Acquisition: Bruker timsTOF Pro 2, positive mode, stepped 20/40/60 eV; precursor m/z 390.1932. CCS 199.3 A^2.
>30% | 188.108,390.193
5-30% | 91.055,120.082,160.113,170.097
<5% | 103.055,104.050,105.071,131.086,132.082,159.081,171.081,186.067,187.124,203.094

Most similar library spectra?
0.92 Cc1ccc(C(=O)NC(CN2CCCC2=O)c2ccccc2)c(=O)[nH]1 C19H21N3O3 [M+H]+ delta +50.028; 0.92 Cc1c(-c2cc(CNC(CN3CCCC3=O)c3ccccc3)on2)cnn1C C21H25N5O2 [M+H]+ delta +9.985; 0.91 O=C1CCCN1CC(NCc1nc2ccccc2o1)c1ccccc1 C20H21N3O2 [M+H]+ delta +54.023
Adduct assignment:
[M+H]+
Theoretical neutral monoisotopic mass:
389.1852
Formula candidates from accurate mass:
C15H29F2NO8 (-0.5 ppm), C22H23N5O2 (+1.9 ppm), C14H27N7O4S (+3.6 ppm), C12H29FN5O6P (+5.1 ppm); 77 CHNOPSFCl formulas within 10 ppm
Which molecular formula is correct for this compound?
C22H23N5O2
Are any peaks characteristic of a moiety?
91.055 = benzyl/tropylium
Assigned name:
N-[2-(2-oxopyrrolidin-1-yl)-1-phenylethyl]-2-(3-phenyl-1H-1,2,4-triazol-1-yl)acetamide
Candidate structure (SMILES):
O=C(Cn1cnc(-c2ccccc2)n1)NC(CN1CCCC1=O)c1ccccc1
